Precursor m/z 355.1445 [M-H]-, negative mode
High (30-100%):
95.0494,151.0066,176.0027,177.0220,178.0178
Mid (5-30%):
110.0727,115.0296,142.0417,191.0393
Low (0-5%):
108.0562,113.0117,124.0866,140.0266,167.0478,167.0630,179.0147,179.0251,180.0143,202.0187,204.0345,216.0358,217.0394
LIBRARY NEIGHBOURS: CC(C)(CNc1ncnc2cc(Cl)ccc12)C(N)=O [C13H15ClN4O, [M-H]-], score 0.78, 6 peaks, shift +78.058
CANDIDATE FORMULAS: C18H21ClN6 (+0.4 ppm), C12H22F6N2O3 (-4.7 ppm), C21H19F3N2 (+4.9 ppm), C18H26ClFN2S (+8.0 ppm); 69 CHNOPSFCl formulas within 10 ppm
FORMULA: C18H21ClN6
FRAGMENTS: 178.0178 C8H5ClN3-; 177.0220 C9H6ClN2-; 176.0027 C8H3ClN3-
SMILES: Cc1cc(N2CCCC(Nc3ncnc4cc(Cl)ccc34)C2)n(C)n1
INSTRUMENT: Bruker timsTOF Pro 2
COLLISION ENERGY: 60 eV
CCS: 189.9
